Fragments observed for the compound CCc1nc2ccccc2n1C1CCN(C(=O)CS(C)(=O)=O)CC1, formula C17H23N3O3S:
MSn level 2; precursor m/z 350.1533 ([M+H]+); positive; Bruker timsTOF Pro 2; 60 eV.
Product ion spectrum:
strong (>30%): 84.0810 [C5H10N+] 132.0685 [C8H8N2+] 147.0922 [C9H11N2+]
medium (5-30%): 78.9850 [CH3O2S+] 82.0656 [C5H8N+] 83.0729 [C5H9N+] 119.0610 [C7H7N2+] 145.0764 [C9H9N2+]
